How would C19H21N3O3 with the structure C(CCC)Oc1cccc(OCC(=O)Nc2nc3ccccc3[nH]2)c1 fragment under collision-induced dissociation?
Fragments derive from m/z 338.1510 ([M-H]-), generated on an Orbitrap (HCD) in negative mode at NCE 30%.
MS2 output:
#mz;intensity %;annotation
338.150;28;C19H20N3O3-
280.145;17;C17H18N3O-
172.051;100;C9H6N3O-
165.091;49;C10H13O2-
158.035;2;C8H4N3O-
132.056;14;C7H6N3-
108.021;2;
